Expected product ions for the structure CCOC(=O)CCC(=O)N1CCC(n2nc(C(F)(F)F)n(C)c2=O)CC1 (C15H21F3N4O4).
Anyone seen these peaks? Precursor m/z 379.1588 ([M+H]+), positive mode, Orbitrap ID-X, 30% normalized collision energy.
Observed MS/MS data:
intense	333.117
moderate	101.023 / 129.054 / 166.086 / 251.111 / 305.122
faint	234.085
